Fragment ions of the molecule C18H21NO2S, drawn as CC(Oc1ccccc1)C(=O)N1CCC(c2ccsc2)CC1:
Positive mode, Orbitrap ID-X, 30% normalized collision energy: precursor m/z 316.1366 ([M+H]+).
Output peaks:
strong (>30%): 121.065 166.069 168.084 194.100
medium (5-30%): 124.034 222.095 223.103 316.137
